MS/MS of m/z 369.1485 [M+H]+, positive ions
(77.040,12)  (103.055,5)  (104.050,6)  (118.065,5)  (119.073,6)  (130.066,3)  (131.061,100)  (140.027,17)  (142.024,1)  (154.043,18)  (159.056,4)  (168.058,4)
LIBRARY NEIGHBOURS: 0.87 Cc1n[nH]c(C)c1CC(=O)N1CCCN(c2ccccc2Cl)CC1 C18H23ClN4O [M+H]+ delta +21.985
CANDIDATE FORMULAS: C25H20O3 (-0.1 ppm), C14H26Cl2F4N2 (+0.8 ppm), C20H21ClN4O (+2.3 ppm); 99 CHNOPSFCl formulas within 10 ppm
FORMULA: C20H21ClN4O
SMILES: C(C(=O)N1CCCN(c2ccccc2Cl)CC1)c1ccc2cn[nH]c2c1
INSTRUMENT: Bruker timsTOF Pro 2
COLLISION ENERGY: 60 eV
CCS: 179.8
